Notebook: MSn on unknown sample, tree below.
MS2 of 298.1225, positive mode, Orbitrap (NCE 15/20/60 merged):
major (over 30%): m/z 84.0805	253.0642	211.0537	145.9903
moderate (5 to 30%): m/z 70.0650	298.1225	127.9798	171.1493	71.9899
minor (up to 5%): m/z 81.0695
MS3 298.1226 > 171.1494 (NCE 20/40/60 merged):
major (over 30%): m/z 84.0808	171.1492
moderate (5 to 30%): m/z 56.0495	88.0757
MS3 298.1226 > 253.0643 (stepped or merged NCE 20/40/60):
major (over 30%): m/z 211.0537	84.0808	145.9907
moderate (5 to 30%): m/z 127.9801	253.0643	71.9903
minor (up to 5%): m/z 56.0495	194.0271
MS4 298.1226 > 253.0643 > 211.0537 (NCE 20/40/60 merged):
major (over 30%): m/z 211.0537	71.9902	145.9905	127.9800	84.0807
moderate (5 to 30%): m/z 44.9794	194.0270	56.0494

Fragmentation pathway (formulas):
C13H20N3O3S+ -(C4HNO2S)-> C9H19N2O+
C13H20N3O3S+ -(C2H7N)-> C11H13N2O3S+ -(C2H2O)-> C9H11N2O2S+
{"adduct": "[M+H]+", "formula": "C13H19N3O3S", "smiles": "CCNC(=O)CC1CCCCN1C(=O)c1csc(=O)[nH]1"}
